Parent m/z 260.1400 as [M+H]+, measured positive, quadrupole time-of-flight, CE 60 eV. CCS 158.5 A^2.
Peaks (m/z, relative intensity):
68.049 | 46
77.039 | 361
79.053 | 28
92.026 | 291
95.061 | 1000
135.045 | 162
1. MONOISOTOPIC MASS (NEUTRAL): 259.1321
2. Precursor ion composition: C14H18N3O2+
3. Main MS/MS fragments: 135.045 C8H7O2+, 95.061 C5H7N2+, 77.039 C6H5+
4. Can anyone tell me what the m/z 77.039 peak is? C6H5+
5. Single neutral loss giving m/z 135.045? C6H11N3
6. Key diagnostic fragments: 135.045 = methylenedioxybenzyl or methoxybenzoyl; 77.039 = phenyl
7. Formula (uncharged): C14H17N3O2
8. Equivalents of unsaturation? 8
9. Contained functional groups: amide; methoxy; benzene ring; pyrazole
10. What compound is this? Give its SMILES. COc1ccccc1C(=O)N(C)Cc1cnn(C)c1
11. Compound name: 2-methoxy-N-methyl-N-[(1-methyl-1H-pyrazol-4-yl)methyl]benzamide
